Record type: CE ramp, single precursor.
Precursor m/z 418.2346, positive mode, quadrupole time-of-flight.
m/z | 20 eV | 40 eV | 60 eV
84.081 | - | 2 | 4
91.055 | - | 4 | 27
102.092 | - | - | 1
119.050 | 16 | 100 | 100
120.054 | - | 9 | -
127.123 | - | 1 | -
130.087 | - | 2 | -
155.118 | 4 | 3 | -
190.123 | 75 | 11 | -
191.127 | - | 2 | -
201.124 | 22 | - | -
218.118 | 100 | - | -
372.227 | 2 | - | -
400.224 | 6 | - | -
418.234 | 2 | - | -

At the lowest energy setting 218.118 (C13H16NO2+) is the base peak; at the highest, 119.050 (C8H7O+) is.
Which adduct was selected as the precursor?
[M+H]+
Fragmentation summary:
218.118 C13H16NO2+, 201.124 C9H17N2O3+, 190.123 C12H16NO+, 119.050 C8H7O+, 91.055 C7H7+
Which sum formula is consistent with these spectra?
C22H31N3O5
Identify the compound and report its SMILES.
Cc1ccc(C(=O)NC(C(=O)NC2CCN(C(C(=O)O)C(C)C)C2=O)C(C)C)cc1
